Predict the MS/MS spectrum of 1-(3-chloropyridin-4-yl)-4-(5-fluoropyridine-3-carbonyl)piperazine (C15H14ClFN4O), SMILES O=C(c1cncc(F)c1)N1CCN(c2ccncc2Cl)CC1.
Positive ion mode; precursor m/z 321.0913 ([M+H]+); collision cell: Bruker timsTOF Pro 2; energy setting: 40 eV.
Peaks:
strong (over 30%): [124.0196 [C6H3FNO+] / 193.0777]
medium (5 to 30%): [96.0246 [C5H3FN+] / 127.0186 / 149.0514 [C8H6FN2+] / 155.0372 [C7H8ClN2+] / 321.0913 [C15H15ClFN4O+]]
weak (up to 5%): [70.0651 [C4H8N+] / 114.0106 [C5H5ClN+] / 126.0350 [C6H5FNO+] / 150.0352 [C8H5FNO+] / 152.0510 [C8H7FNO+] / 173.0716 [C10H9N2O+]]
